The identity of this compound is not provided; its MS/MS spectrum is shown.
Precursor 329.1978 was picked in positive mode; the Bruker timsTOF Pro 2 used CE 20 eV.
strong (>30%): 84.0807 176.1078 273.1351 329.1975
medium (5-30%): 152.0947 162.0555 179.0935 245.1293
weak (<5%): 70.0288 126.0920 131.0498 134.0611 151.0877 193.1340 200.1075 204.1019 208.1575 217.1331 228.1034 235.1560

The [M+H]+ assignment implies a neutral mass of 329.1978 - 1.0073 = 328.1905 Da.
29 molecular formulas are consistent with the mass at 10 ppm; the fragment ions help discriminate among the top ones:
C9H26FN8O2P +1.5 ppm, 94%
C18H24N4O2 +1.8 ppm, 99%
C13H25ClN8 +4.4 ppm, 91%
Fragment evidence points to C18H24N4O2; deviation +1.8 ppm, 9 rings plus double bonds.
Product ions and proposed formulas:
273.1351 C14H17N4O2+, loss of butene (C4H8)
235.1560 C12H19N4O+, loss of C6H6O
204.1019 C12H14NO2+, loss of C6H11N3
179.0935 C8H11N4O+, loss of C10H14O
176.1078 C11H14NO+, loss of C7H11N3O
162.0555 C9H8NO2+, loss of C9H17N3
131.0498 C9H7O+, loss of C9H18N4O
84.0807 C5H10N+, loss of C13H15N3O2
70.0288 C3H4NO+, loss of C15H21N3O
Fragment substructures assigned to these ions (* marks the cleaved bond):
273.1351 *n1cc(C(=O)N2CCCC2COc2ccccc2)nn1
235.1560 *CC1CCCN1C(=O)c1cn(C(C)(C)C)nn1
204.1019 *C(=O)N1CCCC1COc1ccccc1
176.1078 *N1CCCC1COc1ccccc1
Annotated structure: 1-tert-butyl-4-[(2S)-2-(phenoxymethyl)pyrrolidine-1-carbonyl]-1H-1,2,3-triazole (C18H24N4O2), CC(C)(C)n1cc(C(=O)N2CCCC2COc2ccccc2)nn1
